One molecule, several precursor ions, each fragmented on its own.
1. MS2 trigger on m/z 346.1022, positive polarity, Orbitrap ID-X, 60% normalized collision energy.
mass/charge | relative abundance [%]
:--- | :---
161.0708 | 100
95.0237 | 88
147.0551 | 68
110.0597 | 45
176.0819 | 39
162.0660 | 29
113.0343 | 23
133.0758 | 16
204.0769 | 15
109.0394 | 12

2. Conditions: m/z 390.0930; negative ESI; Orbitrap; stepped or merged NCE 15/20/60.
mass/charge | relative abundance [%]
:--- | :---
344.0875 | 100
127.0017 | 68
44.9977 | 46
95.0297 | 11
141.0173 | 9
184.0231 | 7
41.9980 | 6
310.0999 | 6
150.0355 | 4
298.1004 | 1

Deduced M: 345.0949 from 346.1022 as [M+H]+; 345.0948 from 390.0930 as [M+HCOO]-.
Formula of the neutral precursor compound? C17H16FN3O2S
What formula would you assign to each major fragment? from the [M+HCOO]- precursor, 344.0875 C17H15FN3O2S-; 141.0173 C7H6FS-; 127.0017 C6H4FS-; 95.0297 C6H4F-; 41.9980 CNO-
Inferred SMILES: Cn1nccc1-c1ccc(CNC(=O)CSc2ccc(F)cc2)o1
